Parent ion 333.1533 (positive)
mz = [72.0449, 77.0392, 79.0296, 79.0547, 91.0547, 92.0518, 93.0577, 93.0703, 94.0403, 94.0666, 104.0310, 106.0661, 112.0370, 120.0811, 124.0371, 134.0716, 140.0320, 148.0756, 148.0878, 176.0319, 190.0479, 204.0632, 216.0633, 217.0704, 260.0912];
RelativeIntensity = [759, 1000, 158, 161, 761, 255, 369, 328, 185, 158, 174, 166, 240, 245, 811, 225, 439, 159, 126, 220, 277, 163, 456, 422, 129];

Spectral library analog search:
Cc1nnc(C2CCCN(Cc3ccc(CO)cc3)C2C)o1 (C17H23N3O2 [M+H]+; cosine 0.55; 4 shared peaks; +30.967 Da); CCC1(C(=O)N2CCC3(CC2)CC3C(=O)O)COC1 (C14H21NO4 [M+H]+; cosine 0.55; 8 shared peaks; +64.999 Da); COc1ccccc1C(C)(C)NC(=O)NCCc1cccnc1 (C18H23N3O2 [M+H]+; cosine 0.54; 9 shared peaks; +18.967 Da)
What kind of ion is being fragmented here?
[M+H]+
What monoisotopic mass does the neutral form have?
332.1460
Formula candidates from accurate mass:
C14H19F3N4O2 (0.0 ppm), C11H20N6O6 (+4.8 ppm), C17H26F2S2 (+4.9 ppm), C12H24F3N2O3P (-4.9 ppm), C9H22F2N6O3S (+5.4 ppm); 49 CHNOPSFCl formulas within 10 ppm
Neutral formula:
C14H19F3N4O2
SMILES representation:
CN(C)C(=O)c1ccc(N2CC(C(F)(F)F)OC(C)(C)C2)nn1
Instrument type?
Bruker timsTOF Pro 2
Energy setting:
60 eV
CCS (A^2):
177.8
